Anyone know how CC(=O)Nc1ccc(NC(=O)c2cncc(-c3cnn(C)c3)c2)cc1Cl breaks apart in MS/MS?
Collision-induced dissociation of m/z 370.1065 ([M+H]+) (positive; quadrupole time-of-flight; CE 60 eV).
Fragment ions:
(77.0386,0.06) "C6H5+"
(90.0340,0.10) "C6H4N+"
(104.0498,0.13) "C7H6N+"
(117.0454,0.07) "C7H5N2+"
(118.0532,0.06) "C7H6N2+"
(131.0608,0.43) "C8H7N2+"
(141.0216,0.05) "C6H6ClN2+"
(143.0480,0.09)
(157.0637,0.05)
(158.0720,1.00) "C9H8N3+"
(160.0859,0.06) "C9H10N3+"
(186.0671,0.05) "C10H8N3O+"
